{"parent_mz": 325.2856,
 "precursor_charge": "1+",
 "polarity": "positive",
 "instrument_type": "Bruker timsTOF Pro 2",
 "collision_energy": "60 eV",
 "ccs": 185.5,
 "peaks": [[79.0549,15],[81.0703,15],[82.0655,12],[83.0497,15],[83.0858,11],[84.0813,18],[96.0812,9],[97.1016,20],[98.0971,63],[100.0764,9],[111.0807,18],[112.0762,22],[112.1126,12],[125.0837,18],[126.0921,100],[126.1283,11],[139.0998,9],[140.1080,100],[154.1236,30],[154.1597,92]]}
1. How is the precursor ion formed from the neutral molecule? [M+H]+
2. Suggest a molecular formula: C19H36N2O2
3. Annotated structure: COCC1(CCNC(=O)N2CCC(CC(C)(C)C)C2(C)C)CC1
